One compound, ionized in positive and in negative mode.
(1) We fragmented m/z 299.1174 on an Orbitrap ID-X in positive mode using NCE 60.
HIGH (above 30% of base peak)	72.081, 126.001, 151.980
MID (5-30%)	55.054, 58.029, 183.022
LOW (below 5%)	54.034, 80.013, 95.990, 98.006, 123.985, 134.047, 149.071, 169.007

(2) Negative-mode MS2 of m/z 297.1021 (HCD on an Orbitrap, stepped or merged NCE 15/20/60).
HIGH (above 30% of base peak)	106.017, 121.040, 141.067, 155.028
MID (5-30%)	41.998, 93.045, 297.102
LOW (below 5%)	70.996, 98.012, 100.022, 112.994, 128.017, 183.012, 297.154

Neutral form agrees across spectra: 298.1101 from 299.1174 as [M+H]+, 298.1094 from 297.1021 as [M-H]-.
{"formula": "C12H18N4O3S", "fragments": "from the [M-H]- precursor, 155.028 C6H7N2OS-, 141.067 C6H9N2O2-, 121.040 C6H5N2O-, 93.045 C5H5N2-, 41.998 CNO-", "smiles": "CNC(=O)c1ccsc1NC(=O)NC(C(N)=O)C(C)C"}
